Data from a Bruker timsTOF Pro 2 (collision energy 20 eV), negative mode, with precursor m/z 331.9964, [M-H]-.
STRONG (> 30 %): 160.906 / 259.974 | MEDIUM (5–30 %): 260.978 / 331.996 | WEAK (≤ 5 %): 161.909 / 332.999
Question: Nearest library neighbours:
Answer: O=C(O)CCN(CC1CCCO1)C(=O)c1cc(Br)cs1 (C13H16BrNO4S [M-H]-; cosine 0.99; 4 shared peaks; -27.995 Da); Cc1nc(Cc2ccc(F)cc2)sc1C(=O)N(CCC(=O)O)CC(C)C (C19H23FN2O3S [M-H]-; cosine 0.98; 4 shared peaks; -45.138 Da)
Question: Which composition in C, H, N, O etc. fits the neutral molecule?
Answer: C12H16BrNO3S
Question: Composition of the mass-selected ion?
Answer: C12H15BrNO3S-
Question: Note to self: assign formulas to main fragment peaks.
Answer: 259.974 C9H11BrNOS-; 160.906 C4H2BrS-
Question: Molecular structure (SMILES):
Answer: CC(C)CN(CCC(=O)O)C(=O)c1cc(Br)cs1
